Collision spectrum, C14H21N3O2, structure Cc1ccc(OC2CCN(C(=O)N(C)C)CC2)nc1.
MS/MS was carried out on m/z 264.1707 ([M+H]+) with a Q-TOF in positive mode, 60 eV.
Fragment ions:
	Mz = 110.0602, I = 2.5, annotation = C6H8NO+
	Mz = 92.0515, I = 5.5
	Mz = 72.0449, I = 100.0, annotation = C3H6NO+
	Mz = 67.0541, I = 15.8, annotation = C5H7+
